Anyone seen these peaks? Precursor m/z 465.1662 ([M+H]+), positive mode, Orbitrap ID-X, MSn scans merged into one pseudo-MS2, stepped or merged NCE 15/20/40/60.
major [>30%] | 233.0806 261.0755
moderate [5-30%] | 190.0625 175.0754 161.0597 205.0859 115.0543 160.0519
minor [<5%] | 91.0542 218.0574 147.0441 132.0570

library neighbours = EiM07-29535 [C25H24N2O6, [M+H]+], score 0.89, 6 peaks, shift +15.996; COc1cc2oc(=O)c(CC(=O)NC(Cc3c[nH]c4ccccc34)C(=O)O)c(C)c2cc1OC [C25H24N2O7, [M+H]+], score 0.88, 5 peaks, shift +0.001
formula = C25H24N2O7
precursor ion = C25H25N2O7+
fragments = 261.0755 C14H13O5+, 233.0806 C13H13O4+, 190.0625 C11H10O3+
class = Organic acids and derivatives > Carboxylic acids and derivatives
smiles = COc1cc(OC)c2c(C)c(CC(=O)NC(Cc3c[nH]c4ccccc34)C(=O)O)c(=O)oc2c1
name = EiM07-20344
